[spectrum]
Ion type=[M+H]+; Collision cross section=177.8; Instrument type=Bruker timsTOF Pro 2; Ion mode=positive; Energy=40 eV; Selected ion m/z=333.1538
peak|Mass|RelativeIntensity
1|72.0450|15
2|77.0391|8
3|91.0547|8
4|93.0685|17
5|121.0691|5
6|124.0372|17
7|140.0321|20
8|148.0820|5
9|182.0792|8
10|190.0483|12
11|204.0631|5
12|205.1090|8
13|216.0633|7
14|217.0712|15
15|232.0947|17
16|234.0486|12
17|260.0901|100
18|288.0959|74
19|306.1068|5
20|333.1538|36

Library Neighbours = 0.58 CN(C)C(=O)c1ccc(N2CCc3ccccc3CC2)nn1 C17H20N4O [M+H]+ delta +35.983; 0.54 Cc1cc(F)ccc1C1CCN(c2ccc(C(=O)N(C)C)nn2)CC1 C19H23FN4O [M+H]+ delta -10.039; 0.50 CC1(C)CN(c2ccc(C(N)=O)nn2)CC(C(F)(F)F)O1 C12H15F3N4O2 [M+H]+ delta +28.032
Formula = C14H19F3N4O2
Fragments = 288.0959 C12H13F3N3O2+; 234.0486 C8H7F3N3O2+; 140.0321 C4H5F3NO+; 124.0372 C4H5F3N+; 72.0450 C3H6NO+
Neutral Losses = C2H7N (dimethylamine or ethylamine) to 288.0959
Name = 6-[2,2-dimethyl-6-(trifluoromethyl)morpholin-4-yl]-N,N-dimethylpyridazine-3-carboxamide
Smiles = FC(F)(F)C1CN(c2ccc(C(=O)N(C)C)nn2)CC(C)(C)O1
